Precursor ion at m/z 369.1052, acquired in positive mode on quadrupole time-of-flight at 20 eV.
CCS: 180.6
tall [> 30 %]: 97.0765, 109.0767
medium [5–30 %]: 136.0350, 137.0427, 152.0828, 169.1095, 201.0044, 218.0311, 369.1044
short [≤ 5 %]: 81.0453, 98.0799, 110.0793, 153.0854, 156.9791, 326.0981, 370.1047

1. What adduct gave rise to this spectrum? [M+H]+
2. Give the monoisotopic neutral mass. 368.0977
3. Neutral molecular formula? C15H20N4O3S2
4. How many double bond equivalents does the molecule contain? 8
5. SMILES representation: CCn1cc(CNC(=O)NC2CC(C)S(=O)(=O)c3sccc32)cn1
